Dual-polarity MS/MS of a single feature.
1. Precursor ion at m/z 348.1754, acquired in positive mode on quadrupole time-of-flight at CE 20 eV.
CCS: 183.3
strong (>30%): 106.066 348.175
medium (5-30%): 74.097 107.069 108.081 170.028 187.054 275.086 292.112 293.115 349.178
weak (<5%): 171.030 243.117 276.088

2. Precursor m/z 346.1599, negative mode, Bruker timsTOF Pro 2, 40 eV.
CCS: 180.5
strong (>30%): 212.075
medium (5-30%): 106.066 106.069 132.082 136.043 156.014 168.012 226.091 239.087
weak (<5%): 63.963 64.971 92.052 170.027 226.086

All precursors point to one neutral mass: 347.1681 from 348.1754 as [M+H]+, 347.1672 from 346.1599 as [M-H]-.
{"formula": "C18H25N3O2S", "fragments": "from the [M-H]- precursor, 239.087 C11H15N2O2S-; 212.075 C10H14NO2S-; 136.043 C4H10NO2S-; 132.082 C9H10N-; 106.066 C7H8N-", "smiles": "CC(NCc1ccccc1S(=O)(=O)NC(C)(C)C)c1cccnc1"}
